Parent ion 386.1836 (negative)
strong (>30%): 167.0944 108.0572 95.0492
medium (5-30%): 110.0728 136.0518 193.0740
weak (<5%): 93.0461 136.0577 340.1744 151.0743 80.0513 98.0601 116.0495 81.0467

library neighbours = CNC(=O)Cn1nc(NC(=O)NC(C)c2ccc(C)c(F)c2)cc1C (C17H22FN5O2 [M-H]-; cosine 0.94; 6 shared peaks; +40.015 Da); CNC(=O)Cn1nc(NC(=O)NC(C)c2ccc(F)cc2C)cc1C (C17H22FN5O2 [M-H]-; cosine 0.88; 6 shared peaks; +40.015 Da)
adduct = [M+HCOO]-
neutral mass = 341.1852
candidate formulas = C18H23N5O2 (+0.7 ppm), C15H24FN5O3 (-2.7 ppm), C11H28FN7S2 (+6.5 ppm), C16H22F3N5 (+7.8 ppm), C18H28FNO2S (+8.6 ppm); 31 CHNOPSFCl formulas within 10 ppm
formula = C18H23N5O2
fragments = 193.0740 C8H9N4O2-, 167.0944 C7H11N4O-, 136.0518 C6H6N3O-, 110.0728 C5H8N3-, 108.0572 C5H6N3-
groups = amide, urea, benzene ring, pyrazole
name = N-methyl-2-[5-methyl-3-({[(1R)-1,2,3,4-tetrahydronaphthalen-1-yl]carbamoyl}amino)-1H-pyrazol-1-yl]acetamide
smiles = CNC(=O)Cn1nc(NC(=O)NC2CCCc3ccccc32)cc1C
instrument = Bruker timsTOF Pro 2
collision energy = 40 eV
ccs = 269.3
